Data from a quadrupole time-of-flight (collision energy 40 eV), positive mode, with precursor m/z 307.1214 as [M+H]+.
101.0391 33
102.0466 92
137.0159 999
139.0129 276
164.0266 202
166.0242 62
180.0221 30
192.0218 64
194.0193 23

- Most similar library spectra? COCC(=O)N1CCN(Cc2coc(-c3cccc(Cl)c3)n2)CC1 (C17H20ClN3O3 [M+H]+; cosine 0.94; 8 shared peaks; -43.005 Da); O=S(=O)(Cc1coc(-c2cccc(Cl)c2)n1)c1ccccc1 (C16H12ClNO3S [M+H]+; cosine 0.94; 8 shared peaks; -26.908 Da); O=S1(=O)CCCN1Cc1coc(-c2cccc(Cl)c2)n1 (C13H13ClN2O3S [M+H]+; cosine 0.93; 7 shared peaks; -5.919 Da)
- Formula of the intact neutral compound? C16H19ClN2O2
- Fragment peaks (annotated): 192.0218 C10H7ClNO+; 180.0221 C9H7ClNO+; 164.0266 C9H7ClN+
- Top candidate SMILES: OCCN(Cc1coc(-c2cccc(Cl)c2)n1)CC1CC1
